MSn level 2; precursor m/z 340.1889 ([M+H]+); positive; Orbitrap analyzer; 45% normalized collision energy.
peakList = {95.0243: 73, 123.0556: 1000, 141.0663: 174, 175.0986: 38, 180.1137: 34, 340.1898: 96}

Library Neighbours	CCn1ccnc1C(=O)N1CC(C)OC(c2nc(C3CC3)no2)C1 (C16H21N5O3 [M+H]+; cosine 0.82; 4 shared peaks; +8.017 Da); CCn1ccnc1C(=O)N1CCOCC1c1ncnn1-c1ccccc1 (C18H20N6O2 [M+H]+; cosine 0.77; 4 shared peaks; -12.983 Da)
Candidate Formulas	C14H30NO6P (+1.6 ppm), C17H21N7O (+2.6 ppm), C16H26ClN5O (-2.8 ppm), C19H27F2NS (-4.7 ppm); 16 CHNOPSFCl formulas within 5 ppm
Formula	C17H21N7O
Smiles	CCn1ccc(C(=O)N2CCCN(c3nnc4ccccn34)CC2)n1
